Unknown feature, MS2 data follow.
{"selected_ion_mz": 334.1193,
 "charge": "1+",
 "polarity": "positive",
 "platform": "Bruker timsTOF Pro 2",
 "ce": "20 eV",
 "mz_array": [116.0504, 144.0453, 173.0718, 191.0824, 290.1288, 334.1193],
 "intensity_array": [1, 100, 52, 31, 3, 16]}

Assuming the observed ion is [M+H]+, M is 334.1193 - 1.0073 = 333.1120 Da.
Mass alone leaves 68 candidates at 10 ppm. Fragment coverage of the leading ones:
C16H16FN3O4 -1.4 ppm, 100%
C19H15N3O3 +2.0 ppm, 100%
C17H20NO4P -2.9 ppm, 100%
C9H13F2N9O3 +3.2 ppm, 100%
C18H20ClNO3 -3.4 ppm, 100%
Tied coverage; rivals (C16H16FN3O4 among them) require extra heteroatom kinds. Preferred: C19H15N3O3, +2.0 ppm, RDBE 14.
My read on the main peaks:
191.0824 C10H11N2O2+, loss of C9H5NO
173.0718 C10H9N2O+, loss of C9H7NO2
144.0453 C9H6NO+, loss of C10H10N2O2
Bond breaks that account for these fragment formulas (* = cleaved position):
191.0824 *OCc1cc(=O)n2c(C)cccc2n1
173.0718 *Cc1cc(=O)n2c(C)cccc2n1
144.0453 *C(=O)c1cc2ccccc2[nH]1
Correct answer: Cc1cccc2nc(COC(=O)c3cc4ccccc4[nH]3)cc(=O)n12 with formula C19H15N3O3
